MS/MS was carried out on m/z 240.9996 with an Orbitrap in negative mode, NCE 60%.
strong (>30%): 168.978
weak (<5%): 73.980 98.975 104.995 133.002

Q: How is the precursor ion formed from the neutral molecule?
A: [M-H]-
Q: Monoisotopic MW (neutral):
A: 242.0070
Q: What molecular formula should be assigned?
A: C7H6ClF3N2O2
Q: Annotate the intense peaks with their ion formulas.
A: 168.978 C4HClF3N2-; 98.975 C3ClN2-
Q: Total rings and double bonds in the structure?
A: 4
Q: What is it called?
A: 3-[4-chloro-3-(trifluoromethyl)-1H-pyrazol-1-yl]propanoic acid
Q: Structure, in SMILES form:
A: O=C(O)CCn1cc(Cl)c(C(F)(F)F)n1
